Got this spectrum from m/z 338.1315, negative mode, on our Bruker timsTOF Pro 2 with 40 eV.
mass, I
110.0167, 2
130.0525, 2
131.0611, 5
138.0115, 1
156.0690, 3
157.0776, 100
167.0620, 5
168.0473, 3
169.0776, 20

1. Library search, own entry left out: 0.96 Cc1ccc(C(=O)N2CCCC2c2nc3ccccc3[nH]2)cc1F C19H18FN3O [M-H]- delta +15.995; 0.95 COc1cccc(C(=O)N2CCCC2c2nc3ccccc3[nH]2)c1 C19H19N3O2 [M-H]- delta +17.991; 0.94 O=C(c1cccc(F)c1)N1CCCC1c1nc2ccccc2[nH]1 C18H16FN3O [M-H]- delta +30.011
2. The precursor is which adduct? [M-H]-
3. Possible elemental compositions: C19H18FN3O2 (+1.4 ppm), C11H17N9O4 (-4.6 ppm), C12H23F2N5S2 (+7.3 ppm); 48 CHNOPSFCl formulas within 10 ppm
4. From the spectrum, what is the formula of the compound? C19H18FN3O2
5. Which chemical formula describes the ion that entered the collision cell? C19H17FN3O2-
6. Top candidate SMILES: COc1ccc(C(=O)N2CCCC2c2nc3ccccc3[nH]2)cc1F
